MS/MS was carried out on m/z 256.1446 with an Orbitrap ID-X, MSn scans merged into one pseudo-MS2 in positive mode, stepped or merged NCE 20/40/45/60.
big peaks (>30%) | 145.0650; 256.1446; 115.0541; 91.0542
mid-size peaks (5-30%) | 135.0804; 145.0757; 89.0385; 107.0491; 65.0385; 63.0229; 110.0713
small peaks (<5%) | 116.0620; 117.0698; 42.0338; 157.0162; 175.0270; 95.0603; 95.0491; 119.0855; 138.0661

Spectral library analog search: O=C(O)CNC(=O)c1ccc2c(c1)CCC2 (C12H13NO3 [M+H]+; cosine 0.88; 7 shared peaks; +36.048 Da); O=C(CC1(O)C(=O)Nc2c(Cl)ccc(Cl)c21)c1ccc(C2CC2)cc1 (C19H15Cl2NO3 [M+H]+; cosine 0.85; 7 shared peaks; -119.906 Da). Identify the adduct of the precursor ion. [M+H]+. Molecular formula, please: C15H17N3O. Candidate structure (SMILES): Cc1n[nH]c(C)c1NC(=O)c1ccc2c(c1)CCC2.
